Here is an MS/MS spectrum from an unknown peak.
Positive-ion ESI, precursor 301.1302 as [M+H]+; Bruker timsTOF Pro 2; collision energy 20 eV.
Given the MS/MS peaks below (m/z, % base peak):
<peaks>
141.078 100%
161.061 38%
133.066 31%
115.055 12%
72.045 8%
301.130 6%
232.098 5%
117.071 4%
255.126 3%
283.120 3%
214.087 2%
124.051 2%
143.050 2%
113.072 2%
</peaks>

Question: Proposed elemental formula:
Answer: C15H16N4O3
Question: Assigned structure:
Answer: O=C(CCn1ccnn1)NC1CC(C(=O)O)c2ccccc21
